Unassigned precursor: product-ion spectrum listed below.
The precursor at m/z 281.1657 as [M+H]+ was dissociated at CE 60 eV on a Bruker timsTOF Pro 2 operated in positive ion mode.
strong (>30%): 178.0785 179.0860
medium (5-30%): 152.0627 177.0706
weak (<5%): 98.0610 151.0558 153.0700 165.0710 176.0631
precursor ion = C18H21N2O+
formula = C18H20N2O
groups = amide; primary amine; benzene ring
smiles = NCCCC(=O)N1Cc2ccccc2-c2ccccc2C1
